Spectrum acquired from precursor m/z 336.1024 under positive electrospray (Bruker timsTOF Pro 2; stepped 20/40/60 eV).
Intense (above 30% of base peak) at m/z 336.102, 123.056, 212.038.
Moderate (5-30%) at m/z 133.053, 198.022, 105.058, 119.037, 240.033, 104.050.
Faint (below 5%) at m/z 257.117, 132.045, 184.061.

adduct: [M+H]+
neutral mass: 335.0940
formula: C15H17N3O4S
rdbe: 9
groups: amide; sulfone; benzene ring; pyrazole
smiles: Cc1cc(C(=O)N2CCOc3ccc(S(C)(=O)=O)cc32)n(C)n1
